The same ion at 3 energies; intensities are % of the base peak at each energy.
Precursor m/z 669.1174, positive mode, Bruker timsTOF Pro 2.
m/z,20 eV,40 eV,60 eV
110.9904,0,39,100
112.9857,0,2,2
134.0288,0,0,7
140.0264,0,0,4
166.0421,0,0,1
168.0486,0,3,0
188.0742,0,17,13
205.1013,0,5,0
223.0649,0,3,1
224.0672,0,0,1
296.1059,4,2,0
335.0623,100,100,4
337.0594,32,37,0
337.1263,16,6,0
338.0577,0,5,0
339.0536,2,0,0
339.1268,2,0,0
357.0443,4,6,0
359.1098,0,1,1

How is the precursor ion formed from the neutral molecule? [2M+H]+. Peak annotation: 110.9904 C5H3OS+. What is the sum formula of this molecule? C16H15ClN2O2S. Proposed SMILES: CN(C(=O)c1ccsc1)C1CCN(c2ccccc2Cl)C1=O. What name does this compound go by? N-[1-(2-chlorophenyl)-2-oxopyrrolidin-3-yl]-N-methylthiophene-3-carboxamide.
